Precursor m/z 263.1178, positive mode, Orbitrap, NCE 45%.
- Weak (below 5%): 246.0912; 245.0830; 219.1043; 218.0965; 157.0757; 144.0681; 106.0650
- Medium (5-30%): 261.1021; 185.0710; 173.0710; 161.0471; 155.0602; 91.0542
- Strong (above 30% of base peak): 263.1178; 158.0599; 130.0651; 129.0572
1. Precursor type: [M+H]+
2. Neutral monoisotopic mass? 262.1106
3. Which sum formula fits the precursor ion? C17H15N2O+
4. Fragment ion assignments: 158.0599 C10H8NO+, 130.0651 C9H8N+, 129.0572 C9H7N+
5. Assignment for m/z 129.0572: C9H7N+
6. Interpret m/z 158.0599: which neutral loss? C7H7N
7. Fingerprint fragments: 91.0542 = benzyl/tropylium
8. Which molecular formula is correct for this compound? C17H14N2O
9. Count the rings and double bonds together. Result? 12
10. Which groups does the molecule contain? amide; benzene ring; pyridine
11. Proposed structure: O=C(NCc1ccccc1)c1ccc2ncccc2c1
12. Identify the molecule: N-benzylquinoline-6-carboxamide
